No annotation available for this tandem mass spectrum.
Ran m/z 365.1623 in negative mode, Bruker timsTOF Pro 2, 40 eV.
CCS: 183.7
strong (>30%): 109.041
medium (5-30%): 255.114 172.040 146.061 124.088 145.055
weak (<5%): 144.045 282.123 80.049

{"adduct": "[M-H]-", "neutral_mass": "366.1692", "precursor_ion": "C20H21N4O3-", "fragments": "282.123 C16H16N3O2-; 255.114 C15H15N2O2-; 172.040 C10H6NO2-; 146.061 C9H8NO-; 144.045 C9H6NO-; 124.088 C6H10N3-; 109.041 C5H5N2O-; 80.049 C5H6N-", "formula": "C20H22N4O3", "rdbe": "12", "groups": "amide; lactam; benzene ring; piperidine", "smiles": "O=C1Cc2ccc(CC(=O)N3CCCC(c4noc(C5CC5)n4)C3)cc2N1"}
